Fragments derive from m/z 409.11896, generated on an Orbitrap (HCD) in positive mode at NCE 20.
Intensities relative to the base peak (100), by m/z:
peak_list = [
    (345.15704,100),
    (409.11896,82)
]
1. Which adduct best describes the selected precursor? [M+Na]+
2. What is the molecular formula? C20H22N2O4S
3. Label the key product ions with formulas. 345.15704 C20H22N2NaO2+
4. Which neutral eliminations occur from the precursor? O2S (sulfur dioxide) to 345.15704
5. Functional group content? amide; sulfone; benzene ring
6. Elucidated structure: CN(C)C(=O)C1c2ccccc2-c2ccccc2C(C(=O)N(C)C)S1(=O)=O
